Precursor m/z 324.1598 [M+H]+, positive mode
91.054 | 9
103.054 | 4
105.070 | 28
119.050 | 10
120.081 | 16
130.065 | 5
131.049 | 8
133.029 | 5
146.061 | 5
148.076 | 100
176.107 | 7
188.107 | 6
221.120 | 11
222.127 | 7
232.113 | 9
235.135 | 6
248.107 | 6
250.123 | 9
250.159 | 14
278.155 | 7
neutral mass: 323.1521
formula: C20H21NO3
diagnostic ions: 91.054 = benzyl/tropylium
groups: lactone; amide; benzene ring
smiles: CCN(C(=O)C1Cc2ccccc2C(=O)O1)c1cc(C)ccc1C
instrument: Bruker timsTOF Pro 2
collision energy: 40 eV
ccs: 175.1
